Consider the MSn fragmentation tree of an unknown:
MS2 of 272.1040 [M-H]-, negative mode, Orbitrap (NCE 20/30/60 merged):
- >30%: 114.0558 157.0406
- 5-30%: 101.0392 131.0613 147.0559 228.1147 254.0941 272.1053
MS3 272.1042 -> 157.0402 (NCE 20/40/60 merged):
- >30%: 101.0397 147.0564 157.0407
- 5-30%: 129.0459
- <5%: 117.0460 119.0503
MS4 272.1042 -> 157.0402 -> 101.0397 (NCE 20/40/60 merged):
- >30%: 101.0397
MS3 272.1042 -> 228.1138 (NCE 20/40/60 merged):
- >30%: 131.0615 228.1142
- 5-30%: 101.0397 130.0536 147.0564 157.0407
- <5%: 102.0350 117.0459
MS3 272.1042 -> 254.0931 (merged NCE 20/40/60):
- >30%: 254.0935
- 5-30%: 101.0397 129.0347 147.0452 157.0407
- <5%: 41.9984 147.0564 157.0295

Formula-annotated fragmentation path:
C14H14N3O3- -(C5H9NO2)-> C9H5N2O- -(CN2O)-> C8H5-
C14H14N3O3- -(CO2)-> C13H14N3O-
C14H14N3O3- -(H2O)-> C14H12N3O2-
Question: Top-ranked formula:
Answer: C14H15N3O3
Question: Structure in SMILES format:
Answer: O=C(O)C1CCCN1C(=O)Cc1[nH]nc2ccccc12
